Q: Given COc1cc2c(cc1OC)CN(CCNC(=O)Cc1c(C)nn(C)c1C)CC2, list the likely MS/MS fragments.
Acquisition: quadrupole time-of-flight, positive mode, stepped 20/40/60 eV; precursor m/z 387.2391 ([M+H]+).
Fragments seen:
intense (30-100%) at m/z 123.092 [C7H11N2+], 387.240 [C21H31N4O3+], 194.129 [C10H16N3O+].
moderate (5-30%) at m/z 223.156 [C11H19N4O+], 151.087 [C8H11N2O+].
faint (0-5%) at m/z 220.134 [C13H18NO2+].
